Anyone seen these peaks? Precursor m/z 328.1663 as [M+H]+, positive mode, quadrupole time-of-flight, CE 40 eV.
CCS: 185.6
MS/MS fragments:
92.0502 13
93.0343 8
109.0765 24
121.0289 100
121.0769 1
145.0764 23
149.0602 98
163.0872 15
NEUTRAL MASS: 327.1583
PRECURSOR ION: C18H22N3O3+
FRAGMENTS: 149.0602 C9H9O2+, 121.0289 C7H5O2+, 109.0765 C6H9N2+
FORMULA: C18H21N3O3
RDBE: 10
GROUPS: amide; benzene ring; pyridine
NAME: 3-[(4-ethoxyphenyl)formamido]-N-(5-methylpyridin-2-yl)propanamide
SMILES: CCOc1ccc(C(=O)NCCC(=O)Nc2ccc(C)cn2)cc1
